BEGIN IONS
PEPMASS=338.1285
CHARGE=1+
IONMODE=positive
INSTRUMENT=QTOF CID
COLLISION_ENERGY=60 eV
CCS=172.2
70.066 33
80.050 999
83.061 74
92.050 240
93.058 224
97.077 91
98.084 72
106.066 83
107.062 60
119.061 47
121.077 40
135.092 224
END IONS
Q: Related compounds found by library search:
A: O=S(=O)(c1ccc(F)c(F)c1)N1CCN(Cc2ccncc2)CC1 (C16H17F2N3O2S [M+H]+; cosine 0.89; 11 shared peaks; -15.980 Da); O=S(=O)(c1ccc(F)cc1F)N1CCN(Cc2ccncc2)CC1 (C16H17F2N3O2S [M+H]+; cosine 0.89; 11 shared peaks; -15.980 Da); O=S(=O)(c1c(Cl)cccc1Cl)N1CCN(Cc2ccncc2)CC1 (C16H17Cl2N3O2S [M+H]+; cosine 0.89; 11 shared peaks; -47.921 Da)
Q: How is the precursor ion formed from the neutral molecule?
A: [M+H]+
Q: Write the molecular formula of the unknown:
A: C14H19N5O3S
Q: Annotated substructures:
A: tertiary amine, sulfonamide, pyridine, piperazine
Q: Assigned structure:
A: Cc1onc(N)c1S(=O)(=O)N1CCN(Cc2ccncc2)CC1
